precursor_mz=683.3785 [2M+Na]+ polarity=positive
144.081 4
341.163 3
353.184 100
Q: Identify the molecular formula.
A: C19H26N2O3
Q: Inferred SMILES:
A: CC(C)N(C(=O)CC1CC(=O)Nc2ccccc21)C1CCOCC1
Q: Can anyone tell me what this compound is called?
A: N-(oxan-4-yl)-2-(2-oxo-1,2,3,4-tetrahydroquinolin-4-yl)-N-(propan-2-yl)acetamide
Q: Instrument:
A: Bruker timsTOF Pro 2
Q: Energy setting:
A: 40 eV
Q: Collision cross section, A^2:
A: 249.0
